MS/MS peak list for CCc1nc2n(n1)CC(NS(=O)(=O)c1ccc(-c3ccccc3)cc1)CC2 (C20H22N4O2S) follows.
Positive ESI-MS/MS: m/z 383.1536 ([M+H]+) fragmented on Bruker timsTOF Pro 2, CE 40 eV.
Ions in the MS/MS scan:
111.079 47
124.087 35
138.103 15
150.103 75
153.070 100
181.077 25
217.032 19
383.154 48
CCS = 198.2
